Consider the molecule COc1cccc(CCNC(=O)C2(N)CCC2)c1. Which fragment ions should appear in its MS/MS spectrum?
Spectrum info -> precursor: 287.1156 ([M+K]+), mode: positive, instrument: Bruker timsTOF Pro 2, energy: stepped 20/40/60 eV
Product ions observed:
203.082 100 C11H11N2O2+
287.114 75 C14H20KN2O2+
185.072 74 C11H9N2O+
147.056 25
175.087 13 C10H11N2O+
159.057 9
157.077 5 C10H9N2+
93.034 5 C6H5O+
133.053 3 C8H7NO+
158.061 3 C10H8NO+
120.045 3
156.068 2 C10H8N2+
